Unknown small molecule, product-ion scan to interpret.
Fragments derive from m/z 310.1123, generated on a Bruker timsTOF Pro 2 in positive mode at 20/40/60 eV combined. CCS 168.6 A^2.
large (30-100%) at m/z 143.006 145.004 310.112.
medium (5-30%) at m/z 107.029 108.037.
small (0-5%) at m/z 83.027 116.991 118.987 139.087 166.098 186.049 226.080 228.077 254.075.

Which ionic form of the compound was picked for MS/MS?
[M+H]+
Composition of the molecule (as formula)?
C15H17ClFN3O
Notes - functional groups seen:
tertiary amine, benzene ring, piperidine, aryl fluoride, aryl chloride
Enter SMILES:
Cc1noc(C2CCCN(Cc3c(F)cccc3Cl)C2)n1
